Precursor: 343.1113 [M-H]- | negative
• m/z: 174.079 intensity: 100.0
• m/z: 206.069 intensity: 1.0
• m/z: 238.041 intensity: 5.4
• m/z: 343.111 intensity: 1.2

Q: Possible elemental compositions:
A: C14H24F3O2PS (-0.3 ppm), C21H16F4 (-0.7 ppm), C18H20N2O3S (-2.6 ppm), C11H25N2O6PS (+4.3 ppm); 43 CHNOPSFCl formulas within 5 ppm
Q: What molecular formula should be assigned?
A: C18H20N2O3S
Q: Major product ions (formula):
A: 238.041 C10H10N2O3S-
Q: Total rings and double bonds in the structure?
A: 10
Q: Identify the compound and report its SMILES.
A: N(c1ccc2c(c1)CCC(=O)N2C)S(=O)(=O)Cc1cccc(C)c1
Q: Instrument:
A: Orbitrap ID-X
Q: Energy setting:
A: NCE 45
